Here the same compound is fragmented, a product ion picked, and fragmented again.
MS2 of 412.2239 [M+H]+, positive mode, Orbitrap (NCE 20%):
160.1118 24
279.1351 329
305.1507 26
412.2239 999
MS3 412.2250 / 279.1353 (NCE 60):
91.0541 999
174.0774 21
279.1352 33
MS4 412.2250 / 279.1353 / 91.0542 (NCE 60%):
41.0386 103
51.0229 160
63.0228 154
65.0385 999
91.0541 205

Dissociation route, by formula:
C24H26N7+, minus C9H11N gives C15H15N6+, minus C8H8N6 gives C7H7+
FORMULA	C24H25N7
SMILES	c1ccc(CNc2nc(N3CCN(Cc4ccccc4)CC3)nc3nccnc23)cc1
